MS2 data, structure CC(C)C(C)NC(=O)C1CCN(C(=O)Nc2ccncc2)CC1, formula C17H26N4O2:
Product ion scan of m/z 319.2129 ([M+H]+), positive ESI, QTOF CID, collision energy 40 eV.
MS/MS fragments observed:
BEGIN PEAKS
121.0402 = 999 (C6H5N2O+),
112.0761 = 672 (C6H10NO+),
84.0810 = 242 (C5H10N+),
199.1802 = 118 (C11H23N2O+),
88.1127 = 50 (C5H14N+),
111.0932 = 41 (C6H11N2+),
94.0644 = 33 (C6H8N+)
END PEAKS
CCS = 181.4
